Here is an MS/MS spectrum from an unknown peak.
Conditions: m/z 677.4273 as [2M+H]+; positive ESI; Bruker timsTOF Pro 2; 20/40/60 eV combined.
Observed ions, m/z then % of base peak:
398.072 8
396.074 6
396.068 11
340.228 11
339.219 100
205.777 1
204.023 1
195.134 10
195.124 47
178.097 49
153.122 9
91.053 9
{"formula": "C20H26N4O", "smiles": "c1(C2CCN(C(=O)NC(c3ccccc3)C3CCC3)CC2)c[nH]cn1", "name": "N-[cyclobutyl(phenyl)methyl]-4-(1H-imidazol-4-yl)piperidine-1-carboxamide"}
